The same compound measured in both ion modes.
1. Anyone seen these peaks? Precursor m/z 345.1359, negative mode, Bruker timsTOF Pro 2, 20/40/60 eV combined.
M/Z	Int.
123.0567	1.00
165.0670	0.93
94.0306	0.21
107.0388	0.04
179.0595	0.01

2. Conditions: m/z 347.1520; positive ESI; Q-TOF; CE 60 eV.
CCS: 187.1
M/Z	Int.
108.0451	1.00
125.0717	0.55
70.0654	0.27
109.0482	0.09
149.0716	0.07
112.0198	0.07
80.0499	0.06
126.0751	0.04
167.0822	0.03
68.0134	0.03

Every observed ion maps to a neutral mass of 346.1432 from 345.1359 as [M-H]-, 346.1447 from 347.1520 as [M+H]+.
FORMULA: C17H19FN4O3
FRAGMENTS: from the [M-H]- precursor, 165.0670 C8H9N2O2-, 123.0567 C6H7N2O-
SMILES: c1[nH]c(C(=O)N2CCC(Oc3ccnc(CNC(C)=O)c3)C2)cc1F
